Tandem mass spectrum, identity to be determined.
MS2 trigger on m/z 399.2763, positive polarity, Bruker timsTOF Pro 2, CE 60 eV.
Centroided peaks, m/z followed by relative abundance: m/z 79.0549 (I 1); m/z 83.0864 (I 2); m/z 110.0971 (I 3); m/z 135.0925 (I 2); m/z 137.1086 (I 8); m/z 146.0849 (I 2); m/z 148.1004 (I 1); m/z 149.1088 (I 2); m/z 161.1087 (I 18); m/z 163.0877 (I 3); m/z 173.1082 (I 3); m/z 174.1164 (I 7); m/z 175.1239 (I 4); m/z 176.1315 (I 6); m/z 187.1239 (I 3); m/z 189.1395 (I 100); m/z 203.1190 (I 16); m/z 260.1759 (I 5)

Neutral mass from [M+H]+: 399.2763 - 1.0073 = 398.2690 Da.
Taking C23H34N4O2 from the 39 candidates at 10 ppm (+2.1 ppm error, RDBE 9).
MS2 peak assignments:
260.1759 C15H22N3O+, loss of C8H13NO
203.1190 C12H15N2O+, loss of C11H20N2O
189.1395 C12H17N2+, loss of C11H18N2O2
176.1315 C11H16N2+, loss of C12H19N2O2
175.1239 C11H15N2+, loss of C12H20N2O2
174.1164 C11H14N2+, loss of C12H21N2O2
173.1082 C11H13N2+, loss of C12H22N2O2
161.1087 C10H13N2+, loss of C13H22N2O2
137.1086 C8H13N2+, loss of C15H22N2O2
Substructure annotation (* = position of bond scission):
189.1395 *CCCC(*)c1nc2c(n1C)CCCC2
176.1315 *CCC(*)c1nc2c(n1C)CCCC2
175.1239 *CCC(*)c1nc2c(n1C)CCCC2
174.1164 *CCC(*)c1nc2c(n1C)CCCC2
Note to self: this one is Cn1c(C2CCCN2C(=O)C2CN(C(=O)C3CCCCC3)C2)nc2c1CCCC2, C23H34N4O2.
